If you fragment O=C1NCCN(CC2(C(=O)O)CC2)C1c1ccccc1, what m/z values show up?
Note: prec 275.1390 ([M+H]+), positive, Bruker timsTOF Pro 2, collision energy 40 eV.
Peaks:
- {91.055, 100%}
- {83.050, 67%}
- {204.103, 67%}
- {186.093, 53%}
- {106.066, 46%}
- {161.108, 40%}
- {118.066, 38%}
- {110.061, 35%}
- {124.075, 35%}
- {132.081, 14%}
- {99.045, 13%}
- {139.087, 12%}
- {149.108, 11%}
- {105.071, 11%}
- {81.034, 11%}
- {142.087, 9%}
